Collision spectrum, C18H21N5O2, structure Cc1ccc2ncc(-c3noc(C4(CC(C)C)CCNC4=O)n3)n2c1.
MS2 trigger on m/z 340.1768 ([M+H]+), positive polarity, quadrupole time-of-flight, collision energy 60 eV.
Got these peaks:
strong (>30%): 158.072
medium (5-30%): 92.050 132.069 173.083 174.067 254.104 282.099
weak (<5%): 119.061 131.061 143.048 225.078 226.085
Ion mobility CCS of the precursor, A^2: 186.1
